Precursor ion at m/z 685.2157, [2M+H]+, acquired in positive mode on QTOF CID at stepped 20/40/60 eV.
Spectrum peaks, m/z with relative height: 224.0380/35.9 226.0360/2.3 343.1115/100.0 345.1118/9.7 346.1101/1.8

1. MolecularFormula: C18H18N2O3S
2. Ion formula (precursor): C36H37N4O6S2+
3. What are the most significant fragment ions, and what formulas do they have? 224.0380 C10H10NO3S+
4. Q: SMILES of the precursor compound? O=C(c1ccc(N2CCCS2(=O)=O)cc1)N1CCc2ccccc21
